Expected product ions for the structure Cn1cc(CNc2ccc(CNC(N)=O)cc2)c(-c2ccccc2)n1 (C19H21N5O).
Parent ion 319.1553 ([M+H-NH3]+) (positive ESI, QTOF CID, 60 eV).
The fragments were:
> (80.050, 207) C5H6N+
> (81.046, 167) C4H5N2+
> (82.066, 515)
> (93.045, 1000) C5H5N2+
> (95.061, 162) C5H7N2+
> (107.061, 519)
> (119.061, 128) C7H7N2+
> (124.064, 283)
> (134.072, 443) C7H8N3+
> (148.088, 140) C8H10N3+
> (152.083, 964)
> (206.130, 172)
